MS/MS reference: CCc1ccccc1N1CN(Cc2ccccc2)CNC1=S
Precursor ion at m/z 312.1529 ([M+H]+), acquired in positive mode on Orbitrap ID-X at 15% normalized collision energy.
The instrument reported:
```
91.0542;10 C7H7+
120.0807;100 C8H10N+
134.0965;4 C9H12N+
166.0688;2 C9H12NS+
193.0797;62 C10H13N2S+
312.1537;13 C18H22N3S+
```
